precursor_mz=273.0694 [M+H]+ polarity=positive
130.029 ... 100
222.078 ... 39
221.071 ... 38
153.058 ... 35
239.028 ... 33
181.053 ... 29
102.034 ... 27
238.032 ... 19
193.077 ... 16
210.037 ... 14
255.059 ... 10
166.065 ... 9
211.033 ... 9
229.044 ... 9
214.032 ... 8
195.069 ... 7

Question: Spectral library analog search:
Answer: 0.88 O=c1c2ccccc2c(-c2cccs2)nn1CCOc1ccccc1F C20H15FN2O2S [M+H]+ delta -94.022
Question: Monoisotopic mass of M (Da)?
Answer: 272.0619
Question: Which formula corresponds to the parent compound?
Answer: C14H12N2O2S
Question: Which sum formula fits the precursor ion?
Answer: C14H13N2O2S+
Question: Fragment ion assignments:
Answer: 255.059 C14H11N2OS+, 239.028 C13H7N2OS+, 238.032 C14H8NOS+, 211.033 C12H7N2S+, 130.029 C8H4NO+
Question: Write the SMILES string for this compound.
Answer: c1cccc2c(=O)n(CCO)nc(-c3cccs3)c12
Question: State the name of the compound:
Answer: 2-(2-hydroxyethyl)-4-(thiophen-2-yl)-1,2-dihydrophthalazin-1-one
Question: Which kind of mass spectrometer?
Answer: Bruker timsTOF Pro 2
Question: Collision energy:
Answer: 40 eV
Question: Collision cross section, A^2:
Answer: 158.3
